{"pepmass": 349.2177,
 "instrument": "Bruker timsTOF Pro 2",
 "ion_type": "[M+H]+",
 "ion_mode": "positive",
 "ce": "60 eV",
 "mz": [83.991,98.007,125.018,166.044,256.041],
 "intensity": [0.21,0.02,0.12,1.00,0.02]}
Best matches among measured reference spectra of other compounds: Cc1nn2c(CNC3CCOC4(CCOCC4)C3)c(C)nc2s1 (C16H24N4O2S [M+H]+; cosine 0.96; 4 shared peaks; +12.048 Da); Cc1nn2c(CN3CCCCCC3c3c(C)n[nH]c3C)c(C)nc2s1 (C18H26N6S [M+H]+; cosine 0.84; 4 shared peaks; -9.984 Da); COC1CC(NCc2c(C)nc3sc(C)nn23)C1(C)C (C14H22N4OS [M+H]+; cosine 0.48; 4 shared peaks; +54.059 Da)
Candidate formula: C17H28N6S
Elucidated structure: c1(C)nc2sc(C)nn2c1CNC1CCC(N2CCNCC2)CC1
